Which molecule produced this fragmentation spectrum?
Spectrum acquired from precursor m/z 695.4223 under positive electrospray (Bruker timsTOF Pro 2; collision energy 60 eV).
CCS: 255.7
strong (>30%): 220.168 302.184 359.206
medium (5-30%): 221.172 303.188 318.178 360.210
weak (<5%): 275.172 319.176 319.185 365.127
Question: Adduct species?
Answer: [2M+Na]+
Question: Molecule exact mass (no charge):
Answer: 336.2161
Question: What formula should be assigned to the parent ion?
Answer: C34H56N8NaO6+
Question: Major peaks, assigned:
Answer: 359.206 C17H28N4NaO3+, 220.168 C12H23NNaO+
Question: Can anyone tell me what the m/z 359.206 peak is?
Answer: C17H28N4NaO3+
Question: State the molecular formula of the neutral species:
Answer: C17H28N4O3
Question: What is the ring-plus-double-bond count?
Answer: 6
Question: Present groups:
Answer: alcohol, urea, piperidine
Question: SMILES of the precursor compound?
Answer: n1onc(C)c1CNC(=O)N1CCCCC1C1CC(C)CCC1O
Question: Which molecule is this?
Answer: 2-(2-hydroxy-5-methylcyclohexyl)-N-[(4-methyl-1,2,5-oxadiazol-3-yl)methyl]piperidine-1-carboxamide
